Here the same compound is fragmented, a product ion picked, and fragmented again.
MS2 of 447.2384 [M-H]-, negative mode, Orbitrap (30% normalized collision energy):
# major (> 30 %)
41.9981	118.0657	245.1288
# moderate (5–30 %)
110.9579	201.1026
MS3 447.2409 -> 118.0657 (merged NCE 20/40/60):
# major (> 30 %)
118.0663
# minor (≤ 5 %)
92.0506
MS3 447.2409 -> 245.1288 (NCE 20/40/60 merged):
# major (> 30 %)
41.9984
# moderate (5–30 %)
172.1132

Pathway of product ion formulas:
C26H31N4O3- -(C18H23N3O3)-> C8H8N-
C26H31N4O3- -(C12H14N2O)-> C14H17N2O2-
What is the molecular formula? C26H32N4O3. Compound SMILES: CC(NC(=O)N1CC(c2ccccc2)C2COCCC21)c1ccc(NC(=O)NC2CC2)cc1.
